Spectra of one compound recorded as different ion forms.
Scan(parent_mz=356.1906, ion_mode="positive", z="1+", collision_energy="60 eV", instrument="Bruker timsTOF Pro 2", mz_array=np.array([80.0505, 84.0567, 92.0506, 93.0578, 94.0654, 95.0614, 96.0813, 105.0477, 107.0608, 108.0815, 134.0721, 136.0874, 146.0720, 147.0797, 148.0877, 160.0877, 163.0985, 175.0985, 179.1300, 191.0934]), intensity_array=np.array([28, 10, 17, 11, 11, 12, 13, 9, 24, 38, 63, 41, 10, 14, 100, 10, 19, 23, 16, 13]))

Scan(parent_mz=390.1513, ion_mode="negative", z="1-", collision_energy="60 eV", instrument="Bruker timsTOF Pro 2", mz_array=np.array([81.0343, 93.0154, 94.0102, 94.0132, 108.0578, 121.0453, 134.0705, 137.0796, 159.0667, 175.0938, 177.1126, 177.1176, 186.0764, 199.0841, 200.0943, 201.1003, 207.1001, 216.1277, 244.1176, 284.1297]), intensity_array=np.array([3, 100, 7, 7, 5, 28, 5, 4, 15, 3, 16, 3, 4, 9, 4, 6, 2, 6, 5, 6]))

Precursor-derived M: 355.1833 from 356.1906 as [M+H]+; 355.1819 from 390.1513 as [M+Cl]-.
Which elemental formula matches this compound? C16H23F2N5O2
Label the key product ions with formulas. from the [M+H]+ precursor, 136.0874 C7H10N3+; 107.0608 C6H7N2+; 96.0813 C6H10N+; 94.0654 C6H8N+; 84.0567 C3H6N3+
Suggested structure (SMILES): C1(c2nnc(C)[nH]2)CN(C)CC12CN(C(=O)C(F)(F)C1(O)CCC1)C2
